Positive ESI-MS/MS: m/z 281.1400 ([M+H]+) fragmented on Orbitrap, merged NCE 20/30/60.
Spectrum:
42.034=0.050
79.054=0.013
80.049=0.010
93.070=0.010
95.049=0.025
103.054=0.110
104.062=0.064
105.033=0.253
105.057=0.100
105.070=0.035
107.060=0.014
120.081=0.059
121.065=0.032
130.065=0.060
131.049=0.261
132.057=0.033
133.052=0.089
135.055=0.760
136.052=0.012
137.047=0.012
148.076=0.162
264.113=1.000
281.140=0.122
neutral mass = 280.1324
precursor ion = C16H17N4O+
neutral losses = H3N (ammonia) to 264.113
diagnostic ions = 105.033 = benzoyl
formula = C16H16N4O
rdbe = 11
class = Pyrrolopyridines
groups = amide, primary amine, benzene ring, pyridine
smiles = CC(N)c1ccc(C(=O)Nc2ccnc3[nH]ccc23)cc1
